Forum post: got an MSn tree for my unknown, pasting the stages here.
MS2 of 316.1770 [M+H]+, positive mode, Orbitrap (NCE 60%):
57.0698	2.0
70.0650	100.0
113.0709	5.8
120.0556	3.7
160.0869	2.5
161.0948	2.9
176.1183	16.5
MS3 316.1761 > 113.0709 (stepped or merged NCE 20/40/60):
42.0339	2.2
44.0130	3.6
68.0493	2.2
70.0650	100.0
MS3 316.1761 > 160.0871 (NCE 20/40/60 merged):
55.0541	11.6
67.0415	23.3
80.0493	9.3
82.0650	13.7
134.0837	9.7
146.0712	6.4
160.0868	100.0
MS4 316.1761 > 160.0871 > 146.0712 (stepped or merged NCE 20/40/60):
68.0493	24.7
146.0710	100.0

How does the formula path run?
C16H22N5O2+ -(C11H13N3O)-> C5H9N2O+
C16H22N5O2+ -(C7H12N2O2)-> C9H10N3+ -(CH2)-> C8H8N3+
Question: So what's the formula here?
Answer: C16H21N5O2
Question: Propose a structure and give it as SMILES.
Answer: CC(C)(C)c1cn2nc(C(=O)N3CCCC3C(N)=O)ccc2n1
